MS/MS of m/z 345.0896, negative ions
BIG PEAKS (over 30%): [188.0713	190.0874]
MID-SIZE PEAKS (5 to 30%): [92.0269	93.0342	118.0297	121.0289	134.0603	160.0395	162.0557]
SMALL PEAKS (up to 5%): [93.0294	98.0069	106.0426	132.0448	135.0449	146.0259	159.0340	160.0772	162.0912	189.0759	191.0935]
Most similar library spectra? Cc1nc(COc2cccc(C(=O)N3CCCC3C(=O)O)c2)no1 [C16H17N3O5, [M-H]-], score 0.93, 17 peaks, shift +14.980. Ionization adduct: [M-H]-. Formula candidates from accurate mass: C8H17F3N8S2 (-0.3 ppm), C18H19FN2S2 (-1.4 ppm), C13H14N8O2S (+2.4 ppm), C18H16F2N2OS (+5.0 ppm), C17H18N2O4S (-5.3 ppm); 100 CHNOPSFCl formulas within 10 ppm. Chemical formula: C17H18N2O4S. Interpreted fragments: 190.0874 C11H12NO2-, 188.0713 C11H10NO2-, 92.0269 C6H4O-. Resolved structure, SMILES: c1(OCc2csc(C)n2)cccc(C(=O)N2CCCC2C(=O)O)c1. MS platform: Bruker timsTOF Pro 2. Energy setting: 60 eV. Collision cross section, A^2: 181.8.
